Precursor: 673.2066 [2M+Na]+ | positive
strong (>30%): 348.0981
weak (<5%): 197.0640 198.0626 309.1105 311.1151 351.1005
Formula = C16H20ClNO4
Instrument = Bruker timsTOF Pro 2
Collision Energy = 60 eV
Ccs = 244.3
